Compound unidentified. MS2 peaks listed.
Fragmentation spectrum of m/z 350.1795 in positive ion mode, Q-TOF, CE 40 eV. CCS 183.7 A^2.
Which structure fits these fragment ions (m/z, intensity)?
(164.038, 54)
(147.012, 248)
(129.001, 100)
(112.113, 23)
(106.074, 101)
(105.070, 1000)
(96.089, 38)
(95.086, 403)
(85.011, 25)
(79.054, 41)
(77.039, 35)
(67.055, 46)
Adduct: [M+H]+
Formula: C19H27NO3S
Smiles: Cc1ccccc1C1(CNC(=O)C2CCS(=O)(=O)C2)CCCCC1
Name: N-{[1-(2-methylphenyl)cyclohexyl]methyl}-1,1-dioxo-1lambda6-thiolane-3-carboxamide
